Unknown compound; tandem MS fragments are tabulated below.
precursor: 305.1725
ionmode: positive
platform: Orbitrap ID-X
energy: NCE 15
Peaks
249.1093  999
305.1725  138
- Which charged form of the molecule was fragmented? [M+H]+
- Give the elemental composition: C14H20N6O2
- Any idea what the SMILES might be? CN(C(=O)OC(C)(C)C)C1CN(c2ccc3nncn3n2)C1
